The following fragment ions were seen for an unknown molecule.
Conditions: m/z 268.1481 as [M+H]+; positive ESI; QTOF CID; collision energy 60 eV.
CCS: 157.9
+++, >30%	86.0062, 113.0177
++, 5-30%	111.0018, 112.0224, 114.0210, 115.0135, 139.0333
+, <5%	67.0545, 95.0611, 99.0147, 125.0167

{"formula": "C13H21N3OS", "smiles": "OCC1(CNC2CCN(c3nccs3)CC2)CC1"}
